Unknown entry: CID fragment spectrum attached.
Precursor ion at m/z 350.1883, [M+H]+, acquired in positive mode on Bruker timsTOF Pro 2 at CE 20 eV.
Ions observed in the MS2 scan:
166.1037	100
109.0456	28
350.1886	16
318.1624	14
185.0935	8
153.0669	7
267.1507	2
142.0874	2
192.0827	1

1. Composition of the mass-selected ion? C18H25FN3O3+
2. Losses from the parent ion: CH4O (methanol) to 318.1624
3. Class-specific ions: 109.0456 = fluorobenzyl
4. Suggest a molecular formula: C18H24FN3O3
5. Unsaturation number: 8
6. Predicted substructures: methoxy, urea, carbamate, benzene ring, piperidine, aryl fluoride
7. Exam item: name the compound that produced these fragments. methyl 3-({cyclopropyl[(2-fluorophenyl)methyl]carbamoyl}amino)piperidine-1-carboxylate
8. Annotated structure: COC(=O)N1CCCC(NC(=O)N(Cc2ccccc2F)C2CC2)C1
